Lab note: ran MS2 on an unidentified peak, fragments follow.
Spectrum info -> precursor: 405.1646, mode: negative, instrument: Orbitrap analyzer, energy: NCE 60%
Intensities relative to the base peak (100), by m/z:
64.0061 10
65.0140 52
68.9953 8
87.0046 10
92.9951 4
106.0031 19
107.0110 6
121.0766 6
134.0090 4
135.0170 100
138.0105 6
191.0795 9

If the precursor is [M-H]-, then M = 405.1646 + 1.0073 = 406.1719 Da.
Formula: C19H21F3N6O, -2.5 ppm, RDBE 11 (one of 66 candidates at 5 ppm).
With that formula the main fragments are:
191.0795 C8H10F3N2-, loss of C11H10N4O
135.0170 C4H2F3N2-, loss of C15H18N4O
134.0090 C4HF3N2-, loss of C15H19N4O
121.0766 C7H9N2-, loss of C12H11F3N4O
68.9953 CF3-, loss of C18H20N6O
For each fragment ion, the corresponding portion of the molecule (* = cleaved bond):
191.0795 *c1cnn(C(C)(C)C)c1C(F)(F)F
135.0170 *c1cnn(*)c1C(F)(F)F
134.0090 *c1cnn(*)c1C(F)(F)F
121.0766 *c1cnn(C(C)(C)C)c1*
Final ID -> Cc1cc(C)n(-c2ccc(NC(=O)c3cnn(C(C)(C)C)c3C(F)(F)F)cn2)n1 | C19H21F3N6O
